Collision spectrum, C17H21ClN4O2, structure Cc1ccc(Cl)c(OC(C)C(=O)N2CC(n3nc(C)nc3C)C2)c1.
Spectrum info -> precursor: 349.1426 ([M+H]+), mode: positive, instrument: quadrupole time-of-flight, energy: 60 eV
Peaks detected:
77.039: 12 "C6H5+"
79.055: 16 "C6H7+"
89.039: 28 "C7H5+"
91.055: 13 "C7H7+"
98.072: 91 "C4H8N3+"
99.000: 15 "C5H4Cl+"
103.055: 12 "C8H7+"
105.070: 78 "C8H9+"
110.072: 5 "C5H8N3+"
115.054: 10 "C9H7+"
116.062: 9 "C9H8+"
124.087: 28 "C6H10N3+"
125.016: 100 "C7H6Cl+"
133.065: 17 "C9H9O+"
134.073: 28
139.032: 6 "C8H8Cl+"
141.047: 23 "C8H10Cl+"
151.031: 5 "C9H8Cl+"
153.022: 4
169.042: 21 "C9H10ClO+"
